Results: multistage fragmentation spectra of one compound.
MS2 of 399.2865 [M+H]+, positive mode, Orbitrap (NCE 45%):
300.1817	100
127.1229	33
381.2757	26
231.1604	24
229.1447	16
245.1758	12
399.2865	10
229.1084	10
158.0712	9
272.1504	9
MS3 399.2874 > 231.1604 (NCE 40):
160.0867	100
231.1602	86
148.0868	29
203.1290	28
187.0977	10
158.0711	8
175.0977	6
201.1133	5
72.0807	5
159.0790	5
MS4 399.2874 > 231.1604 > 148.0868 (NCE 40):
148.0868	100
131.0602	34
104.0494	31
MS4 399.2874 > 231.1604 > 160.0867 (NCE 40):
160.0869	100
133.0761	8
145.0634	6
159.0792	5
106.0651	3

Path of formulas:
C22H35N6O+ -(C9H16N2O)-> C13H19N4+ -(C4H9N)-> C9H10N3+
1. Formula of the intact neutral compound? C22H34N6O
2. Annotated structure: CCN(CC)c1nc(C(=O)N2CCN(CC(C)C)CC2)nc2nc(C)cc(C)c12
3. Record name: N,N-DIETHYL-5,7-DIMETHYL-2-[4-(2-METHYLPROPYL)PIPERAZINE-1-CARBONYL]PYRIDO[2,3-D]PYRIMIDIN-4-AMINE
